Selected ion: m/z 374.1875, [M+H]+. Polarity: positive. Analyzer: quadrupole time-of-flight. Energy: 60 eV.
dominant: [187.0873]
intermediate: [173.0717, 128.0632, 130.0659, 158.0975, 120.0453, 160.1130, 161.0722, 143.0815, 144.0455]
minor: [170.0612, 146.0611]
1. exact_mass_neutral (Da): 373.1790
2. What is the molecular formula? C23H23N3O2
3. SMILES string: O=C(CCCc1nc2ccccc2c(=O)[nH]1)N1Cc2ccccc2C2(CC2)C1
